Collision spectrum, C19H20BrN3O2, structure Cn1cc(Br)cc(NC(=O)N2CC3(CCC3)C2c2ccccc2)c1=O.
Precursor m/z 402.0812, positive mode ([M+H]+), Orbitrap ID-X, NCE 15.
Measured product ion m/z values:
m/z 129.0698; y 0.025
m/z 157.1010; y 0.186
m/z 174.1278; y 0.203
m/z 202.9813; y 1.000
m/z 228.9608; y 0.834
m/z 257.9871; y 0.039
